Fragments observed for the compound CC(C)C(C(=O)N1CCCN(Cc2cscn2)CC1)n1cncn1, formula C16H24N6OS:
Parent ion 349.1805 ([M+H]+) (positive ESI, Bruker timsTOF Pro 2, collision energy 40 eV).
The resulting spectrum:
83.0498   0.145; 98.0064   1.000; 124.0874   0.173; 140.1074   0.265; 141.0488   0.154; 155.0642   0.124
196.0543   0.497; 198.1064   0.534
